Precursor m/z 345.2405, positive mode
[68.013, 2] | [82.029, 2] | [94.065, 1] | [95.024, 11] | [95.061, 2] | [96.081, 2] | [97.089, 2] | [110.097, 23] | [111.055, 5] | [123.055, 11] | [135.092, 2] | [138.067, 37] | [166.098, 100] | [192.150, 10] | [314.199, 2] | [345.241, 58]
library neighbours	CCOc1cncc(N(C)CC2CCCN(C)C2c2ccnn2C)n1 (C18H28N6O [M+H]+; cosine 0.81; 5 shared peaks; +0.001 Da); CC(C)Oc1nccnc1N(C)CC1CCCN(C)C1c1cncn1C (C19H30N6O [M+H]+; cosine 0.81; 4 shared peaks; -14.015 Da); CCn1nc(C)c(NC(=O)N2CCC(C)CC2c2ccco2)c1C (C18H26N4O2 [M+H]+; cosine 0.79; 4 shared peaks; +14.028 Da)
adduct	[M+H]+
formula	C18H28N6O
smiles	CCOc1cc(N(C)CC2CCCN(C)C2c2ccnn2C)ncn1
instrument	Bruker timsTOF Pro 2
collision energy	stepped 20/40/60 eV
ccs	182.5
